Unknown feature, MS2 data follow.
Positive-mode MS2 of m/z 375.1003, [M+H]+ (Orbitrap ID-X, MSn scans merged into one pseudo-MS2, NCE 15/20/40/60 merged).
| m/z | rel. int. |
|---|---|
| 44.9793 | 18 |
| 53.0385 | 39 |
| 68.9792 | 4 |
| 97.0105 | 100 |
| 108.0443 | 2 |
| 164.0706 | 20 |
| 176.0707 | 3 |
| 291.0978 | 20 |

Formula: C18H18N2O5S
Smiles: O=C(Nc1ccc2c(c1)OCCO2)C1COCC(=O)N1Cc1cccs1
